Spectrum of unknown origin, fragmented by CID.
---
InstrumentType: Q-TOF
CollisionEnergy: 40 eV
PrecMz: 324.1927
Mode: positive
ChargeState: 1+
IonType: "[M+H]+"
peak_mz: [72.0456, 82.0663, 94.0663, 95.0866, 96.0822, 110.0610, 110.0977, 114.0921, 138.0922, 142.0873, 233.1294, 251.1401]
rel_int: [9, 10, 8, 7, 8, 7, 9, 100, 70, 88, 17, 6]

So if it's [M+H]+, the molecule itself is 324.1927 - 1.0073 = 323.1854 Da.
10 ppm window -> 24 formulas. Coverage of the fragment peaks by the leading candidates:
C9H25N9O2S +0.7 ppm, 100%
C16H25N3O4 +2.8 ppm, 100%
C10H26N7O3P +6.0 ppm, 100%
C9H22FN9O3 +7.6 ppm, 100%
C15H28F2NO2P +8.8 ppm, 100%
Parsimony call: C16H25N3O4 (+2.8 ppm, RDBE 6) beats C9H25N9O2S, which covers the fragments equally but needs more heteroatom kinds.
Subformula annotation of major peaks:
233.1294 C13H17N2O2+, loss of C3H9NO2
142.0873 C7H12NO2+, loss of C9H14N2O2
138.0922 C8H12NO+, loss of C8H14N2O3
114.0921 C6H12NO+, loss of C10H14N2O3
82.0663 C5H8N+, loss of C11H18N2O4
Pretty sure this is (2R,5S)-N2,N2-dimethyl-N5-{6-oxo-5-azaspiro[3.5]nonan-9-yl}oxolane-2,5-dicarboxamide, C16H25N3O4, SMILES CN(C)C(=O)C1CCC(C(=O)NC2CCC(=O)NC23CCC3)O1.
